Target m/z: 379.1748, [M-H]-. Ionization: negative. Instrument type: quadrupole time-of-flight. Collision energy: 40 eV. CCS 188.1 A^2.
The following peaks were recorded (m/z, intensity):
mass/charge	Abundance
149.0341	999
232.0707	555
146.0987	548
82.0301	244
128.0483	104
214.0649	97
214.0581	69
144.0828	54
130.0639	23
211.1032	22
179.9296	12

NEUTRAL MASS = 380.1824
FORMULA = C19H23F3N4O
FRAGMENTS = 232.0707 C9H9F3N3O-, 214.0581 C9H7F3N3-, 149.0341 C5H4F3N2-, 82.0301 C4H4NO-
SMILES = C1(C)CCc2ccccc2N1CCC(=O)NCc1cn(C)nc1C(F)(F)F
